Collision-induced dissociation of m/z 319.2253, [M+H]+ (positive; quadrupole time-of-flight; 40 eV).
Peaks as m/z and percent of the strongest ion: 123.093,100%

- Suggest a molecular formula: C16H26N6O
- Compound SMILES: Cc1nn(C)c(C)c1CN1CCCC(O)(Cc2nncn2C)C1
- Compound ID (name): 3-[(4-methyl-4H-1,2,4-triazol-3-yl)methyl]-1-[(1,3,5-trimethyl-1H-pyrazol-4-yl)methyl]piperidin-3-ol
